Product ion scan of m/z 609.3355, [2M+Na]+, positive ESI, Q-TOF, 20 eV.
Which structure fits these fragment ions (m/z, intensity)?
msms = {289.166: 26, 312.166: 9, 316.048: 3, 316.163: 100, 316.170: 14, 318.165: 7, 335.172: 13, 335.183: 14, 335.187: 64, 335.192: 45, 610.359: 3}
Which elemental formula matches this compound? C15H23N3O3
What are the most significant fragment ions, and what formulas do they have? 316.163 C15H23N3NaO3+
